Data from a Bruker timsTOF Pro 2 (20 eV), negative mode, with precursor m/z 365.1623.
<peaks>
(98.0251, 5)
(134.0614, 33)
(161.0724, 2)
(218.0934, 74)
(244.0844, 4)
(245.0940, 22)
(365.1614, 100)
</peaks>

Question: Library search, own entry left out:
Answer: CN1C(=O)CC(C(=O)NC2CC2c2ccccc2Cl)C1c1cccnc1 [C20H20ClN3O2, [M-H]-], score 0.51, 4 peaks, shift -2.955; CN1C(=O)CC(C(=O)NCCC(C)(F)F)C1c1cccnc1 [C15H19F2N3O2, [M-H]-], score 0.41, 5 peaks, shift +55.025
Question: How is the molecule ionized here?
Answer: [M-H]-
Question: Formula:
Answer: C20H22N4O3
Question: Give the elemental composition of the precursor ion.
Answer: C20H21N4O3-
Question: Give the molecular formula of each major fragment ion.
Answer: 245.0940 C13H13N2O3-, 218.0934 C11H12N3O2-, 134.0614 C8H8NO-, 98.0251 C4H4NO2-
Question: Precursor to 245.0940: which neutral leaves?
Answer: C7H8N2
Question: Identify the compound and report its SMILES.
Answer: CC(=O)Nc1ccc(CNC(=O)C2CC(=O)N(C)C2c2cccnc2)cc1
